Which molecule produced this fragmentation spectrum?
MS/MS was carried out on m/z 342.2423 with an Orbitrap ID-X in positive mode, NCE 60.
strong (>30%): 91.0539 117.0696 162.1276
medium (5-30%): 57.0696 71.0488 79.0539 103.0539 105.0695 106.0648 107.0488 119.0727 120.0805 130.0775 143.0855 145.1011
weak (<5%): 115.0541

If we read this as [M+H]+, the neutral should be 342.2423 - 1.0073 = 341.2350 Da.
Candidates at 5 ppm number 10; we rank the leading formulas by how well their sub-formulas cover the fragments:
C22H31NO2 -1.3 ppm, 100%
C15H28FN7O +3.2 ppm, 97%
C15H31N7S -3.3 ppm, 94%
C19H32FNO3 -4.7 ppm, 70%
C17H32ClN5 +1.2 ppm, 67%
Final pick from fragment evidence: C22H31NO2, at -1.3 ppm, RDBE 8.
MS2 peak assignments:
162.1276 C11H16N+, loss of C11H16O2
120.0805 C8H10N+, loss of C14H22O2
117.0696 C9H9+, loss of C13H23NO2
91.0539 C7H7+, loss of C15H25NO2; benzyl/tropylium
79.0539 C6H7+, loss of C16H25NO2
So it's CCCC(NC(CCC)C(O)c1ccccc1)C(O)c1ccccc1, which fits C22H31NO2.
